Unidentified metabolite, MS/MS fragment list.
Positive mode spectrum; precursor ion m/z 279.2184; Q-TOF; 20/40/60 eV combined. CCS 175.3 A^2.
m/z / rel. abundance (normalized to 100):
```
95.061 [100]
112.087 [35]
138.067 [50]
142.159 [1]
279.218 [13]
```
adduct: [M+H]+
formula: C15H26N4O
groups: urea, imidazole
smiles: CC1CC(C)(C)CCC1NC(=O)NCc1nccn1C
name: 3-[(1-methyl-1H-imidazol-2-yl)methyl]-1-(2,4,4-trimethylcyclohexyl)urea
